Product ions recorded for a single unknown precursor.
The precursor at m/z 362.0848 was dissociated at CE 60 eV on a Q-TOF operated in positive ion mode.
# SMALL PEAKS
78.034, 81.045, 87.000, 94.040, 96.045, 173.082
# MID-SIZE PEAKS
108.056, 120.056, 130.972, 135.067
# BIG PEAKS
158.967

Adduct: [M+H]+
Neutral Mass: 361.0764
Precursor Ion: C16H17ClN5OS+
Formula: C16H16ClN5OS
Rdbe: 11
Smiles: Cc1csc(C(=O)N2CCC(Nc3ccc4nccn4n3)C2)c1Cl
